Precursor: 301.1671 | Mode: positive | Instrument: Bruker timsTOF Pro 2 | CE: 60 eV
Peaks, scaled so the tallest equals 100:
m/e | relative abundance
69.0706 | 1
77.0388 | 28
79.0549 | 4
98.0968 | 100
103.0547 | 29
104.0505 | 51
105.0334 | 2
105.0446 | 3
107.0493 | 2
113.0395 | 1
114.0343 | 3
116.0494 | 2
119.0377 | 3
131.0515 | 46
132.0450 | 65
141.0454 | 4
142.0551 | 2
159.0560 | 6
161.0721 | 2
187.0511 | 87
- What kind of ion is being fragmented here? [M+H]+
- State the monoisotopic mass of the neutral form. 300.1586
- Assign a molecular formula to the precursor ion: C16H21N4O2+
- Fragmentation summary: 187.0511 C10H7N2O2+, 159.0560 C9H7N2O+, 141.0454 C9H5N2+, 98.0968 C6H12N+, 79.0549 C6H7+, 77.0388 C6H5+
- Going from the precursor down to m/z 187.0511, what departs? C6H14N2
- Is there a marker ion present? 77.0388 = phenyl
- Elemental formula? C16H20N4O2
- Write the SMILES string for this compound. c1ccc(-c2cc(C(=O)NCC3CCNCC3)n[nH]2)c(O)c1
